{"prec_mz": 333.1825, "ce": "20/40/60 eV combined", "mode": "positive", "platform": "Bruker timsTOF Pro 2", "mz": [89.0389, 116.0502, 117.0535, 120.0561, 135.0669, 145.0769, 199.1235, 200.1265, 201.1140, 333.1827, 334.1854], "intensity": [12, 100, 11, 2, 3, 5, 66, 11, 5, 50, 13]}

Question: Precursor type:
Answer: [M+H]+
Question: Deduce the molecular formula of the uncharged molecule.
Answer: C19H20N6
Question: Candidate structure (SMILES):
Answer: N#Cc1cccc(CN2CCC(Nc3ncnn4cccc34)CC2)c1
